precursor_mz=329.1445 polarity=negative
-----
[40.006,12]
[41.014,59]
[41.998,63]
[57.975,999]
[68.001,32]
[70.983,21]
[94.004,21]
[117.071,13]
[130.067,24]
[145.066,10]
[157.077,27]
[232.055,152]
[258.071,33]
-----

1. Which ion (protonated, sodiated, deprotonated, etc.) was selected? [M-H]-
2. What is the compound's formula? C17H22N4OS
3. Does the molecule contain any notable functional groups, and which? tertiary amine, thioether, benzene ring, pyrrolidine
4. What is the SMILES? Cc1ccccc1Cc1n[nH]c(SCCN2CCCC2)nc1=O
5. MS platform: Orbitrap ID-X
6. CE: NCE 60%
